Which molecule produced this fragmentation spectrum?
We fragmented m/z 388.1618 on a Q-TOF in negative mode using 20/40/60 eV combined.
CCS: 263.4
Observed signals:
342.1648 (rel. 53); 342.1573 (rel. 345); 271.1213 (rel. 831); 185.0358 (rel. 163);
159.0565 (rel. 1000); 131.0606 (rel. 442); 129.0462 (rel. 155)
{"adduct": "[M+HCOO]-", "neutral_mass": "343.1644", "precursor_ion": "C18H22N5O5-", "fragments": "342.1573 C17H20N5O3-, 271.1213 C14H15N4O2-, 185.0358 C10H5N2O2-, 159.0565 C9H7N2O-, 131.0606 C8H7N2-, 129.0462 C8H5N2-", "neutral_losses": "CH2O2 (formic acid from the adduct) to 342.1573", "formula": "C17H21N5O3", "rdbe": "10", "groups": "amide, urea, benzene ring, piperazine", "smiles": "CCNC(=O)N1CCN(C(=O)Cn2c(=O)cnc3ccccc32)CC1"}
